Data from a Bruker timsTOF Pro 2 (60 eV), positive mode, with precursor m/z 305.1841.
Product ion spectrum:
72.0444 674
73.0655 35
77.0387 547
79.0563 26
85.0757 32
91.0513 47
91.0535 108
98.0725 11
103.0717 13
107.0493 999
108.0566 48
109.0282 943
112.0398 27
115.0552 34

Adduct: [M+Na]+
Formula: C15H26N2O3
Smiles: C1CCC(CC(=O)NC(CC(N)=O)C2CCCCC2)O1
